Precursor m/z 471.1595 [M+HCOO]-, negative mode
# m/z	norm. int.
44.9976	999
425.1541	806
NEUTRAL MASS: 426.1613
CANDIDATE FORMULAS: C23H26N2O4S (-0.1 ppm), C14H26N4O11 (+3.5 ppm), C29H21F3 (+4.1 ppm); 99 CHNOPSFCl formulas within 5 ppm
FORMULA: C23H26N2O4S
PRECURSOR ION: C24H27N2O6S-
SMILES: CCOc1cc(C(=O)NCc2cncc(-c3ccsc3)c2)cc(OCC)c1OCC
INSTRUMENT: Orbitrap ID-X
COLLISION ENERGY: NCE 20
